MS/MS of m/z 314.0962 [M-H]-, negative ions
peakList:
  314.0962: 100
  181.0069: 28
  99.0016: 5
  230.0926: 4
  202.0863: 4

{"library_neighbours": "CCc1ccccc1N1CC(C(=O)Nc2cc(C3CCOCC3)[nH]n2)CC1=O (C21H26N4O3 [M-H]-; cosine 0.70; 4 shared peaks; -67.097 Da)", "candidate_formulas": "C8H21N5O4S2 (-0.1 ppm), C10H20Cl2FN5O (+1.8 ppm), C16H17N3O2S (-2.1 ppm), C18H18ClNO2 (+2.8 ppm); 24 CHNOPSFCl formulas within 5 ppm", "formula": "C16H17N3O2S", "groups": "amide; lactam; benzene ring; thiazole", "smiles": "Cc1ccc(N2CC(C(=O)Nc3nccs3)CC2=O)c(C)c1", "instrument": "Orbitrap ID-X", "collision_energy": "NCE 20%"}
